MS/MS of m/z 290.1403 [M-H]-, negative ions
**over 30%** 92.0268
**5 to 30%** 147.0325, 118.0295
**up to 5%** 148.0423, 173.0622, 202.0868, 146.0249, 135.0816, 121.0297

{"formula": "C16H21NO4", "groups": "carboxylic acid, amide, benzene ring, pyrrolidine", "smiles": "CCCOc1cccc(C(=O)N2CCC(C)(C(=O)O)C2)c1", "instrument": "Bruker timsTOF Pro 2", "collision_energy": "60 eV", "ccs": "171.1"}
